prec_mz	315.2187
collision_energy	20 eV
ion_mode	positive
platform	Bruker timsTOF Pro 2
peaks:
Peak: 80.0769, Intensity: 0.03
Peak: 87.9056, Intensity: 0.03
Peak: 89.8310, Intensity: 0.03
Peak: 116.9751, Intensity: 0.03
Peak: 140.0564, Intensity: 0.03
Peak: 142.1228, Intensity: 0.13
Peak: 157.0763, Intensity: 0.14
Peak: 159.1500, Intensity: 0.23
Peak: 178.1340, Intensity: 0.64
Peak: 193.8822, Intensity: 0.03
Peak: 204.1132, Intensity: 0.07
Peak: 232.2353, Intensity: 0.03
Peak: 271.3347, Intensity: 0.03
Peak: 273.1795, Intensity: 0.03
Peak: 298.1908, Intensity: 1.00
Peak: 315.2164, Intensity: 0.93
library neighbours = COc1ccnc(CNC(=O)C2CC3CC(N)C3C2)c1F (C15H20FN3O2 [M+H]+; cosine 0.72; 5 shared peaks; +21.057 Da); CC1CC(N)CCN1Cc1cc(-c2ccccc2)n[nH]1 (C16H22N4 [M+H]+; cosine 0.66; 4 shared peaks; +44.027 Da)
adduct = [M+H]+
candidate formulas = C15H27FN4O2 (-1.2 ppm), C18H26N4O (+2.4 ppm), C13H26F4N4 (+6.6 ppm), C17H30O5 (+6.7 ppm), C11H23FN10 (+7.3 ppm); 13 CHNOPSFCl formulas within 10 ppm
formula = C18H26N4O
fragments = 298.1908 C18H24N3O+; 178.1340 C10H16N3+; 157.0763 C10H9N2+
smiles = CN(C)c1nccc2c1CN(C(=O)C1CC3CC(N)C3C1)CC2
